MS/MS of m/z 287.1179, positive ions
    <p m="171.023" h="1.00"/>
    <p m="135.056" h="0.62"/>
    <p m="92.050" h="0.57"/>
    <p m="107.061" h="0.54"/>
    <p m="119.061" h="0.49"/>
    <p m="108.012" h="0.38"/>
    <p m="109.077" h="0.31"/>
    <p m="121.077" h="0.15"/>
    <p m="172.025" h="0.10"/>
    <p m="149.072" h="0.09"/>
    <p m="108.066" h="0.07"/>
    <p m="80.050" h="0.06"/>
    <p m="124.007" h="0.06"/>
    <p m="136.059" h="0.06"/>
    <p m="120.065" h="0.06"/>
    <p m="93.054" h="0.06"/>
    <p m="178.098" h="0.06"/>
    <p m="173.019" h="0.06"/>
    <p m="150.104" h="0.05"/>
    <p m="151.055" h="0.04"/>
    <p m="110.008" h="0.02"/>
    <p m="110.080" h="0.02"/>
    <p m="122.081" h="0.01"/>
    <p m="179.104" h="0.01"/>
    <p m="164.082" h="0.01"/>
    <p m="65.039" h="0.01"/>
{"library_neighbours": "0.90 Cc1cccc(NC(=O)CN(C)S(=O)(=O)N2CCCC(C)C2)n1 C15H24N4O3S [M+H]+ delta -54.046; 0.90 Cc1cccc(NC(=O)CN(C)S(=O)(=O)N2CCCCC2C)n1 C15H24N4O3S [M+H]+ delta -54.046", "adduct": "[M+H]+", "formula": "C11H18N4O3S", "rdbe": "5", "smiles": "CN(C)S(=O)(=O)N(C)CC(=O)Nc1ccc(C)cn1", "instrument": "Bruker timsTOF Pro 2", "collision_energy": "40 eV", "ccs": "161.3"}
